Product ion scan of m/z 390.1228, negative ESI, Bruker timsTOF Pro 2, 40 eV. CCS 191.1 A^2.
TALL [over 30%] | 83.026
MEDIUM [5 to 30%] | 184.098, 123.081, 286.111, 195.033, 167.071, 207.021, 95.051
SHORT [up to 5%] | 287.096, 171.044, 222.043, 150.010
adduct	[M-H]-
fragments	184.098 C9H14NO3-; 123.081 C8H11O-; 83.026 C3H3N2O-
formula	C19H22ClN3O4
rdbe	10
smiles	Cc1nc(C(NC(=O)CC2CCC(C(=O)O)CC2)c2ccc(Cl)cc2)no1
